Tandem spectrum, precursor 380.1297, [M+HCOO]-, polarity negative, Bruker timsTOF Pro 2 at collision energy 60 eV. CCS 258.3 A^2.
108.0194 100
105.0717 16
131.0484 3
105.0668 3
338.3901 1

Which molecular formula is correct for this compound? C16H21N3O3S. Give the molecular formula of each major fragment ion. 131.0484 C9H7O-, 108.0194 C4H2N3O-, 105.0717 C8H9-. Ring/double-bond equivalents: 8. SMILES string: CCS(=O)(=O)CCn1cc(NC(=O)Cc2ccccc2C)cn1.
